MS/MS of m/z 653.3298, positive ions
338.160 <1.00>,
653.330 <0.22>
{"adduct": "[2M+Na]+", "formula": "C16H21N5O2", "instrument": "Bruker timsTOF Pro 2", "collision_energy": "20 eV", "ccs": "257.1"}
